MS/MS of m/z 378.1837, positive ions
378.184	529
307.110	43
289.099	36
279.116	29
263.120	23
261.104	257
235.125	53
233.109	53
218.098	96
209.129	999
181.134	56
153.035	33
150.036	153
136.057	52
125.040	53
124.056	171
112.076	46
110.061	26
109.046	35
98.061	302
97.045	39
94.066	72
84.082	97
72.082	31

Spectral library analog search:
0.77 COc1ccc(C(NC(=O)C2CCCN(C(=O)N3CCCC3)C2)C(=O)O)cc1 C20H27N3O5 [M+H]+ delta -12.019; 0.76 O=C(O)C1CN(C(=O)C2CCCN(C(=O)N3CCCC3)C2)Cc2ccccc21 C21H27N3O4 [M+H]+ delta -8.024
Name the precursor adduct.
[M+H]+
Candidate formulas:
C14H28ClN7OS (-0.1 ppm), C11H26ClF2N7O3 (+2.8 ppm), C19H24FN3O4 (+3.6 ppm); 71 CHNOPSFCl formulas within 10 ppm
Molecular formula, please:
C19H24FN3O4
Which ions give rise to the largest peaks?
261.104 C14H14FN2O2+, 235.125 C13H16FN2O+, 218.098 C13H13FNO+, 150.036 C8H5FNO+, 125.040 C7H6FO+, 124.056 C7H7FN+, 98.061 C5H8NO+, 84.082 C5H10N+
Which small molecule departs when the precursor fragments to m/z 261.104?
C5H11NO2
Predicted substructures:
carboxylic acid; amide; urea; benzene ring; piperidine; pyrrolidine; aryl fluoride
Output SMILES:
O=C(NC(C(=O)O)c1ccccc1F)C1CCCN(C(=O)N2CCCC2)C1
State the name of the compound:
2-(2-fluorophenyl)-2-{[1-(pyrrolidine-1-carbonyl)piperidin-3-yl]formamido}acetic acid
Which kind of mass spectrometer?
Bruker timsTOF Pro 2
Energy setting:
stepped 20/40/60 eV
CCS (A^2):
191.2
